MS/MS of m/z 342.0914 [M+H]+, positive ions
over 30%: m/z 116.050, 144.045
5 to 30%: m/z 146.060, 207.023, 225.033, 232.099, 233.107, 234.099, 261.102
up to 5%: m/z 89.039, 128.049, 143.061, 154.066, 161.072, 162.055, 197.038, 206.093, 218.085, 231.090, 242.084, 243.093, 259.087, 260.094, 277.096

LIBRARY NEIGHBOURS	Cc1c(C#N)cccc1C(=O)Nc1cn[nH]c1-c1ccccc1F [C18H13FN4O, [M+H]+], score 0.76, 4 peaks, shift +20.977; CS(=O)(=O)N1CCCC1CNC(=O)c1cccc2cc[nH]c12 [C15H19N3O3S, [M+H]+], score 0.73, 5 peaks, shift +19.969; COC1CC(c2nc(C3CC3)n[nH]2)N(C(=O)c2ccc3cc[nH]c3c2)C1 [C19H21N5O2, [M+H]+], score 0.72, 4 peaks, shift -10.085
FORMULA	C17H15N3O3S
FRAGMENTS	261.102 C17H13N2O+, 233.107 C16H13N2+, 146.060 C9H8NO+, 144.045 C9H6NO+, 116.050 C8H6N+
SMILES	NS(=O)(=O)c1ccc2c(c1)N(C(=O)c1cc3ccccn3c1)CC2
INSTRUMENT	Bruker timsTOF Pro 2
COLLISION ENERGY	40 eV
CCS	176.0
